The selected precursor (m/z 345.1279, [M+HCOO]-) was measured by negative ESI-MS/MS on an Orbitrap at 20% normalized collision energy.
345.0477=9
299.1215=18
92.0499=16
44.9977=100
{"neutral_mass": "300.1296", "formula": "C17H20N2OS", "neutral_losses": "CH2O2 (formic acid from the adduct) to 299.1215", "smiles": "c1ccccc1NC(=O)NCC1(c2cccs2)CCCC1"}
